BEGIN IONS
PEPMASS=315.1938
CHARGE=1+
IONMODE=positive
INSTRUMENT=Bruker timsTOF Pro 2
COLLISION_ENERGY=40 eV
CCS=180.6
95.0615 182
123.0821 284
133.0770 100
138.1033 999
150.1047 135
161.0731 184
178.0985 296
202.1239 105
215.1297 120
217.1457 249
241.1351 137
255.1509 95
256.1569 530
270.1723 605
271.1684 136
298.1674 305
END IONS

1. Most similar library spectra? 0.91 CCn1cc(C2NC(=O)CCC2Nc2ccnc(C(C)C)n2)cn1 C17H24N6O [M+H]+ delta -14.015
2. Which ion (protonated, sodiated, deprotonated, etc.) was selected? [M+H]+
3. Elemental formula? C16H22N6O
4. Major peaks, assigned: 298.1674 C16H20N5O+, 270.1723 C15H20N5+, 256.1569 C14H18N5+, 178.0985 C9H12N3O+, 138.1033 C7H12N3+
5. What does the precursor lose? H3N (ammonia) to 298.1674; CH3NO (formamide (or NH3 + CO)) to 270.1723
6. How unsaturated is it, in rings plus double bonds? 9
7. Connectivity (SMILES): CC(C)c1cc(NC2CCC(=O)NC2c2cnn(C)c2)ncn1
